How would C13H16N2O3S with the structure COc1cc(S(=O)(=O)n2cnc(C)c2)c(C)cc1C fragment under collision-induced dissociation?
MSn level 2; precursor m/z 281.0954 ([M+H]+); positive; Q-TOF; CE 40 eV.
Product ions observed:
major [>30%]: [135.0812; 91.0549; 105.0705; 103.0550]
moderate [5-30%]: [79.0552; 120.0576; 77.0396]
minor [<5%]: [119.0501]
Ion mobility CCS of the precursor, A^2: 163.5
